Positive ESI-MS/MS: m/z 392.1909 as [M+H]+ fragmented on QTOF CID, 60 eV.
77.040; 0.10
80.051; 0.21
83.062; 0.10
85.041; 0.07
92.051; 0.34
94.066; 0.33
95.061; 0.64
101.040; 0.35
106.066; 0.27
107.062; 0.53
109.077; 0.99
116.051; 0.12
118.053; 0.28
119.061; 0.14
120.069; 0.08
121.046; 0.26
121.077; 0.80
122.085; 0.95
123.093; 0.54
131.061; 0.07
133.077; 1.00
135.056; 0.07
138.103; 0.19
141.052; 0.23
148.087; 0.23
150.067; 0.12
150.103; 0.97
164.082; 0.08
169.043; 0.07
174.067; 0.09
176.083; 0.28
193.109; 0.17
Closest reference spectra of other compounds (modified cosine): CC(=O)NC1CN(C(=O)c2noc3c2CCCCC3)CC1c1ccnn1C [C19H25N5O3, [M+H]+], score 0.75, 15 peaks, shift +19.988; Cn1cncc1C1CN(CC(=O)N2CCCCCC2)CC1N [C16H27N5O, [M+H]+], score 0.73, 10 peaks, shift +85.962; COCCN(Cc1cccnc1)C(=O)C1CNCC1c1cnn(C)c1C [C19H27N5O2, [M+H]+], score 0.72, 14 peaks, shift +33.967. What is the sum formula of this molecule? C19H23F2N5O2. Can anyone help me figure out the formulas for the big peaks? 193.109 C9H13N4O+; 148.087 C8H10N3+; 141.052 C8H7F2+; 138.103 C7H12N3+; 119.061 C7H7N2+. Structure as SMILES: CC(=O)NC1CN(C(=O)NCCc2cc(F)ccc2F)CC1c1ccnn1C.
